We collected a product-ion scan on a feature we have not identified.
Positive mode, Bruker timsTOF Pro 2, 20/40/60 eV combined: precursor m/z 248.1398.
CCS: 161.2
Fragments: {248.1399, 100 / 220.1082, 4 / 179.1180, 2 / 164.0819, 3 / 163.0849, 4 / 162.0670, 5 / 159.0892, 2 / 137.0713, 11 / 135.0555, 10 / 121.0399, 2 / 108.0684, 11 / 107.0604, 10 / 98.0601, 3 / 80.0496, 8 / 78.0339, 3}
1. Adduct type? [M+H]+
2. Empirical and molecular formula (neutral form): C13H17N3O2
3. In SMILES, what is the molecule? CNc1ccc(C(=O)N2CCOCC23CC3)cn1
